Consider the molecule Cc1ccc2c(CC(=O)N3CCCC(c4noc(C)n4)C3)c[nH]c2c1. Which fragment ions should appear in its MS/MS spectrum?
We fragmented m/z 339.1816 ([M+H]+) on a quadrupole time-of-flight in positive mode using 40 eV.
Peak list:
109.0768|5 [C6H9N2+] 126.1035|20 [C6H12N3+] 127.0872|2 [C6H11N2O+] 139.0875|4 [C7H11N2O+] 144.0817|100 [C10H10N+] 168.1140|38 [C8H14N3O+] 172.0766|6 [C11H10NO+]
